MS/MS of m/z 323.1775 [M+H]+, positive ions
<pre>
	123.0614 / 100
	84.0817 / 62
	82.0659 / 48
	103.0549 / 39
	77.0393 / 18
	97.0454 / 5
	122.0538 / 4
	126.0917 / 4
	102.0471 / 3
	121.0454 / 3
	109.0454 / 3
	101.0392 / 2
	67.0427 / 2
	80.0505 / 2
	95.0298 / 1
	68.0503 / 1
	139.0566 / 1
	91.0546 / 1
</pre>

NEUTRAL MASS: 322.1693
FORMULA: C17H23FN2O3
PRECURSOR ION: C17H24FN2O3+
DIAGNOSTIC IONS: 109.0454 = fluorobenzyl
NAME: 1-acetyl-N-{[4-fluoro-3-(methoxymethyl)phenyl]methyl}-3-methylpyrrolidine-3-carboxamide
SMILES: c1cc(CNC(=O)C2(C)CCN(C(C)=O)C2)cc(COC)c1F
INSTRUMENT: Bruker timsTOF Pro 2
COLLISION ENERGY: 60 eV
CCS: 164.8
